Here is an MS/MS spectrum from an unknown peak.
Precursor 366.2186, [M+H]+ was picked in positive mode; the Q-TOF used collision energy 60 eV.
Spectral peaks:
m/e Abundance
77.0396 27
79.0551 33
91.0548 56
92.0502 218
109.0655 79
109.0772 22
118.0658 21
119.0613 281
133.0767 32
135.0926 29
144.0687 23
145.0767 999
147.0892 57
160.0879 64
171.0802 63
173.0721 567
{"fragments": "173.0721 C10H9N2O+; 145.0767 C9H9N2+; 119.0613 C7H7N2+; 109.0655 C7H9O+; 92.0502 C6H6N+", "formula": "C22H27N3O2", "smiles": "CCc1ccc(C2CCCCCN2Cc2cc(=O)n3cccc(C)c3n2)o1"}
